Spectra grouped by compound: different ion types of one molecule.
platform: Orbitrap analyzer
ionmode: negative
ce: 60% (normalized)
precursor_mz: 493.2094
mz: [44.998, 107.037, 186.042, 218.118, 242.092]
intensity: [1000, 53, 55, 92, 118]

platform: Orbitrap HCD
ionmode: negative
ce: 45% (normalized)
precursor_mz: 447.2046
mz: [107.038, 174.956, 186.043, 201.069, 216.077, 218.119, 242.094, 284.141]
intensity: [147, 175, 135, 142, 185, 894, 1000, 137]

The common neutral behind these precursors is 448.2112 from 493.2094 as [M+HCOO]-; 448.2119 from 447.2046 as [M-H]-.
- What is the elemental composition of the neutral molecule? C25H28N4O4
- Which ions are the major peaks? from the [M-H]- precursor, 284.141 C16H18N3O2-; 242.094 C13H12N3O2-; 218.119 C13H16NO2-; 216.077 C11H10N3O2-; 107.038 C6H5NO-
- Annotation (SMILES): COc1ccc(-n2nc(N3CCCC(C(=O)NCc4cccc(OC)c4)C3)ccc2=O)cc1
- What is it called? 1-[1-(4-METHOXYPHENYL)-6-OXO-1,6-DIHYDROPYRIDAZIN-3-YL]-N-[(3-METHOXYPHENYL)METHYL]PIPERIDINE-3-CARBOXAMIDE
